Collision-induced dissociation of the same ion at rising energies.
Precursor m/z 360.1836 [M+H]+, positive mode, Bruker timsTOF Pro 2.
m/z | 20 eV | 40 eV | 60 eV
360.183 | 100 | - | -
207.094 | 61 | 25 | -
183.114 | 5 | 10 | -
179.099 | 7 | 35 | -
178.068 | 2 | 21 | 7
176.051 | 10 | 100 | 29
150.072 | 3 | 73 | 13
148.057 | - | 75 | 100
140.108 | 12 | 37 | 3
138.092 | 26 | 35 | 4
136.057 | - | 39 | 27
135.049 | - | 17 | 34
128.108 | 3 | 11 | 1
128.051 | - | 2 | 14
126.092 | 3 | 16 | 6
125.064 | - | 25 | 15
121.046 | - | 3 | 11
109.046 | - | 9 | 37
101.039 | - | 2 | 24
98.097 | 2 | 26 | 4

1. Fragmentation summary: 183.114 C9H15N2O2+, 140.108 C8H14NO+, 128.108 C7H14NO+, 126.092 C7H12NO+, 109.046 C7H6F+, 98.097 C6H12N+
2. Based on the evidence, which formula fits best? C18H22FN5O2
3. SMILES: Cc1cc(F)ccc1-n1cc(C(=O)NCC2CN(C3CC3)CCO2)nn1
